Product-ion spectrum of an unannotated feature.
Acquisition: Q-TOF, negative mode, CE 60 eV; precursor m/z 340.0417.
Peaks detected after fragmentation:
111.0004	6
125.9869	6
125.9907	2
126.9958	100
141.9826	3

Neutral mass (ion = [M-H]-): 340.0417 + 1.0073 = 341.0490 Da.
Candidate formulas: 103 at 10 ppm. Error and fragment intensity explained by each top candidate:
C12H10F2N5O3P +0.1 ppm, 100%
C15H16ClNO4S +0.4 ppm, 100%
C13H10ClF2N5O2 -0.4 ppm, 100%
Equal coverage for C15H16ClNO4S and C12H10F2N5O3P in the MS/MS; the formula we report is C15H16ClNO4S (+0.4 ppm, RDBE 8).
Fragment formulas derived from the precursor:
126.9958 C6H4ClO-, loss of C9H11NO3S
111.0004 C6H4Cl-, loss of C9H11NO4S
Assign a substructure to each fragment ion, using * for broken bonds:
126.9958 *Oc1cc(*)ccc1Cl
111.0004 *c1ccc(Cl)c(*)c1
Annotation: CCCOc1cc(S(=O)(=O)Nc2ccccc2O)ccc1Cl, C15H16ClNO4S
